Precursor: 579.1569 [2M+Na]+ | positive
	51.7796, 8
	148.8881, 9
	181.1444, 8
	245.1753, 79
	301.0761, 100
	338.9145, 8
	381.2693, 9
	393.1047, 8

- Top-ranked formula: C12H14N4O2S
- Which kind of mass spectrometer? Bruker timsTOF Pro 2
- Energy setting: stepped 20/40/60 eV
- CCS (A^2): 229.0
